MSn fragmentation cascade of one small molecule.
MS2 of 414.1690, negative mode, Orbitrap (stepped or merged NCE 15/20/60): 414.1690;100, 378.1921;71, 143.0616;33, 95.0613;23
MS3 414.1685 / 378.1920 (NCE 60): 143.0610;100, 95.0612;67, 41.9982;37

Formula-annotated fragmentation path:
C21H25ClN5O2-, minus ClH gives C21H24N5O2-
ADDUCT	[M+Cl]-
FORMULA	C21H25N5O2
SMILES	Cc1cc(CC(=O)NC2CC(Cn3ccnc3-c3ccccc3)CC2O)n[nH]1
